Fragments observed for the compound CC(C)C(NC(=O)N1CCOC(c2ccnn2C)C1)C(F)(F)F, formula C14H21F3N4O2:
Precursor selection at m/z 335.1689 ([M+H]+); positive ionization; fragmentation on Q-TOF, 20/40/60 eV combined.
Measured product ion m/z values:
335.169   100, 168.114   84, 95.061   38, 97.077   30, 72.045   21, 125.072   13, 123.080   12, 194.093   9
Ion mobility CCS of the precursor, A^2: 177.4
